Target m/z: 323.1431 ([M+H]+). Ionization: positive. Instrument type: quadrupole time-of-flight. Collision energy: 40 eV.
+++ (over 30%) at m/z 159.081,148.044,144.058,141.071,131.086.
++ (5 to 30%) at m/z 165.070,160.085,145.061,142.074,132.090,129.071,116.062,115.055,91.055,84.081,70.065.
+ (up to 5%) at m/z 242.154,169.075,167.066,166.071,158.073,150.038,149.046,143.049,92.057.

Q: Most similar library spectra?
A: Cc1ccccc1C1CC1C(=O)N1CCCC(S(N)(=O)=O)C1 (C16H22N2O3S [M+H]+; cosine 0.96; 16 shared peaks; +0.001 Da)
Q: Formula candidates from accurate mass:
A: C16H22N2O3S (+2.2 ppm), C13H20F6O2 (-2.9 ppm), C13H20F2N2O5 (+5.6 ppm); 45 CHNOPSFCl formulas within 10 ppm
Q: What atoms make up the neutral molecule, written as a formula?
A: C16H22N2O3S
Q: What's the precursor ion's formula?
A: C16H23N2O3S+
Q: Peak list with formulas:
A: 159.081 C11H11O+, 148.044 C5H10NO2S+, 144.058 C10H8O+, 141.071 C11H9+, 131.086 C10H11+
Q: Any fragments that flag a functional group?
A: 91.055 = benzyl/tropylium; 70.065 = pyrrolinium (proline/pyrrolidine immonium)
Q: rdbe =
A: 7
Q: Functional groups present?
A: amide, sulfonamide, benzene ring, pyrrolidine
Q: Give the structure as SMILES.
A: Cc1ccccc1C1CC1C(=O)N1CCCC1CS(N)(=O)=O
